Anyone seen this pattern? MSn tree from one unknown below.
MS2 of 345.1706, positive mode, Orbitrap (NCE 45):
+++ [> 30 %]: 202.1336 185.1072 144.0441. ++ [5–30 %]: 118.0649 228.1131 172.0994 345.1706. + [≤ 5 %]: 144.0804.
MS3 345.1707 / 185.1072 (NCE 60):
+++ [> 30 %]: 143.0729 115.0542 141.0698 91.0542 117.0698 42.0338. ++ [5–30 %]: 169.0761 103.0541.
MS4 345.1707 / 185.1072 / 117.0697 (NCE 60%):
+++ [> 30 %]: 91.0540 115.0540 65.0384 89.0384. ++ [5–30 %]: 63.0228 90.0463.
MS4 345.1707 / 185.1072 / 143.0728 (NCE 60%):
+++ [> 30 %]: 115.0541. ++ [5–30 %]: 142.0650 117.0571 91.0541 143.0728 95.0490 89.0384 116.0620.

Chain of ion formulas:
C21H21N4O+, minus C9H8N2O gives C12H13N2+, minus C2H4N gives C10H9N+
adduct	[M+H]+
formula	C21H20N4O
smiles	Cn1nccc1-c1ccc(CCNC(=O)c2cc3ccccc3[nH]2)cc1
